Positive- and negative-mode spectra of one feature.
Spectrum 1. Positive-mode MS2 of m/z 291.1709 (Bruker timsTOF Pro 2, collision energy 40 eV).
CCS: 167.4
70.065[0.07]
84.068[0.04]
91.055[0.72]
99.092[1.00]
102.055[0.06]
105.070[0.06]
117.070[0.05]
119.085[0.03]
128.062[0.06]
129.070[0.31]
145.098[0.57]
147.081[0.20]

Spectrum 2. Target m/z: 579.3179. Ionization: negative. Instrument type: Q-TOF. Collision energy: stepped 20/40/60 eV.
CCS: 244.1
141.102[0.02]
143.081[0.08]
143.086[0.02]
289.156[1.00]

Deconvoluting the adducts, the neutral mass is 290.1636 from 291.1709 as [M+H]+, 290.1626 from 579.3179 as [2M-H]-.
Formula	C16H22N2O3
Fragments	from the [2M-H]- precursor, 143.081 C6H11N2O2-
Smiles	C1CN(C(=O)CCCc2ccccc2)CCN1CC(=O)O
Name	2-[4-(4-phenylbutanoyl)piperazin-1-yl]acetic acid
